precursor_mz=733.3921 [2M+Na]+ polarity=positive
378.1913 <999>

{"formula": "C19H25N5O2", "instrument": "Bruker timsTOF Pro 2", "collision_energy": "20 eV", "ccs": "283.6"}
